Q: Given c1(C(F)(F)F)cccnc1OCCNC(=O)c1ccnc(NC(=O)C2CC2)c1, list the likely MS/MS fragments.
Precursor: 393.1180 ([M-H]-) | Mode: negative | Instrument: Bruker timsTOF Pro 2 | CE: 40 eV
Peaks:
strong (>30%): 162.0173 [C6H3F3NO-] 230.0939 [C12H12N3O2-]
medium (5-30%): 142.0097 160.0628 [C9H8N2O-] 162.0683 200.0818 [C11H10N3O-]
weak (<5%): 114.0149 [C5H2F2N-] 117.0235 132.0577 133.0405 [C7H5N2O-] 185.0705
CCS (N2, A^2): 200.1
